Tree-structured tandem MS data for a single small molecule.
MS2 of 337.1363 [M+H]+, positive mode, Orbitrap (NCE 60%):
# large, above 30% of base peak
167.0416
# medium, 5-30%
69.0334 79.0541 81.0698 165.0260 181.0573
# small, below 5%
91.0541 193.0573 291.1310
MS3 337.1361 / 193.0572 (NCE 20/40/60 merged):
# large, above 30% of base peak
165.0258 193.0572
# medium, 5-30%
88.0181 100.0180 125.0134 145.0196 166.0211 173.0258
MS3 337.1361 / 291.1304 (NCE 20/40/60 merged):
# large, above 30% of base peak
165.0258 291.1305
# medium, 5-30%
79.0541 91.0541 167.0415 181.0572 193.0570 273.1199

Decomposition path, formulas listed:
C17H19F2N2O3+, minus C7H12O3 gives C10H7F2N2+
C17H19F2N2O3+, minus CH2O2 gives C16H17F2N2O+
{"formula": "C17H18F2N2O3", "smiles": "N#Cc1cc(F)c(N2CCC(C3CCC(C(=O)O)O3)CC2)c(F)c1"}
